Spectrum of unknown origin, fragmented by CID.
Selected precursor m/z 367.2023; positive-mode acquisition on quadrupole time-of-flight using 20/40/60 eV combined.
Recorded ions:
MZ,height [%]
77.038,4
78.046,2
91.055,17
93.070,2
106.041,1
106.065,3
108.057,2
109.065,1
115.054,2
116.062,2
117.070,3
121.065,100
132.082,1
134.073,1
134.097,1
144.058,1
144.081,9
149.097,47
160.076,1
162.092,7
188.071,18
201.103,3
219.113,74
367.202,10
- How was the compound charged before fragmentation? [M+H]+
- State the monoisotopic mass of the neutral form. 366.1943
- Parent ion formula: C22H27N2O3+
- List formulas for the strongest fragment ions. 219.113 C12H15N2O2+, 149.097 C10H13O+, 121.065 C8H9O+
- Suggest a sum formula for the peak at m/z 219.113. C12H15N2O2+
- Seeing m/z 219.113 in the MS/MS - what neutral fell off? C10H12O
- Peaks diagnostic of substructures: 91.055 = benzyl/tropylium; 77.038 = phenyl
- So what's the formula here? C22H26N2O3
- How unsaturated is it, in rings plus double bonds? 11
- Does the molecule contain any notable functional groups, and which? amide, lactam, methoxy, benzene ring
- Translate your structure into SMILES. C(CC)(c1cccc(OC)c1)N(C)C(=O)c1ccc2c(c1)CCCC(=O)N2
- Name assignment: N-[1-(3-methoxyphenyl)propyl]-N-methyl-2-oxo-2,3,4,5-tetrahydro-1H-1-benzazepine-7-carboxamide
